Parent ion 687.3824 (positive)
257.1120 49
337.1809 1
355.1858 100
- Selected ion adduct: [2M+Na]+
- What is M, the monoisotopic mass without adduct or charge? 332.1961
- Empirical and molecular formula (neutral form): C16H24N6O2
- Give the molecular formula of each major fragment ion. 355.1858 C16H24N6NaO2+, 257.1120 C10H14N6NaO+
- What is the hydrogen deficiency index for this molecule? 8
- Predicted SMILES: CN(C)c1ccc2nnc(CNC(=O)CC3(O)CCCCC3)n2n1
- MS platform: Bruker timsTOF Pro 2
- Energy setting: 60 eV
- Collision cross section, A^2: 265.1
